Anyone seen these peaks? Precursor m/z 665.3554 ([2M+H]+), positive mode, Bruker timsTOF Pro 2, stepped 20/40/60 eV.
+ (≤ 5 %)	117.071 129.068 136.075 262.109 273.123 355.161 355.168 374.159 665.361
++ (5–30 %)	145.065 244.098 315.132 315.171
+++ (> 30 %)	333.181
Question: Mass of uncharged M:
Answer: 332.1736
Question: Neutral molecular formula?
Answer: C18H24N2O4
Question: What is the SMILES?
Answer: CC(C)N1CC(C(=O)NCC(Cc2ccccc2)C(=O)O)CC1=O
